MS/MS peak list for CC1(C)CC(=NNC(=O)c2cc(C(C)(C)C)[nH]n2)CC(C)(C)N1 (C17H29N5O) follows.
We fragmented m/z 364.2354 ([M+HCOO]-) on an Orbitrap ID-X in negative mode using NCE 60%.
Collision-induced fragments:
strong (>30%): 41.998 123.092
medium (5-30%): 44.998 65.014 166.097 194.128 243.160 261.170 300.217 318.227
weak (<5%): 137.071 284.186
